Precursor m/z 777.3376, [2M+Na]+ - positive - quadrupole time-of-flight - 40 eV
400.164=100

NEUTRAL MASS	377.1739
FORMULA	C22H23N3O3
PRECURSOR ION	C44H46N6NaO6+
FRAGMENTS	400.164 C22H23N3NaO3+
